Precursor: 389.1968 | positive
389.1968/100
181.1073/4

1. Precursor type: [M+H]+
2. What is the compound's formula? C23H24N4O2
3. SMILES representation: O=C(CC(c1ccccc1)c1ccccc1)Nc1cc(N2CCOCC2)ncn1
4. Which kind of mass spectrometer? Orbitrap ID-X
5. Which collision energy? NCE 20
